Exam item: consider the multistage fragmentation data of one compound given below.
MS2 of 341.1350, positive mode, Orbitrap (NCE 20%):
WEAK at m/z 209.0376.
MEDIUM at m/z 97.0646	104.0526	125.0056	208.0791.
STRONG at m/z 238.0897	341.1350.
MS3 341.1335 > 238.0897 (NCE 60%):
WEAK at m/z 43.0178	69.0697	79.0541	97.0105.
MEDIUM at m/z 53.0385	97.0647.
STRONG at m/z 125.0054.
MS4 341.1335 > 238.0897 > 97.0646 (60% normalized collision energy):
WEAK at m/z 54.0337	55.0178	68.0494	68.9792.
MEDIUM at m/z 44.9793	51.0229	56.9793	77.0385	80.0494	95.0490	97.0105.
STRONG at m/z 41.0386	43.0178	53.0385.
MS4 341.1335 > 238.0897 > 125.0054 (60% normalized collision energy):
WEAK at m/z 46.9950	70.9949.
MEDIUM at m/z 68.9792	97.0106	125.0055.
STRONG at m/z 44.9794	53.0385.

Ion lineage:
C16H25N2O2S2+ -(C4H9NS)-> C12H16NO2S+ -(C6H7NOS)-> C6H9O+
C16H25N2O2S2+ -(C4H9NS)-> C12H16NO2S+ -(C6H11NO)-> C6H5OS+
Selected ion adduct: [M+H]+. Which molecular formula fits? C16H24N2O2S2. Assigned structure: Cc1csc(C(=O)NCC2(N3CCSCC3)CCOCC2)c1.
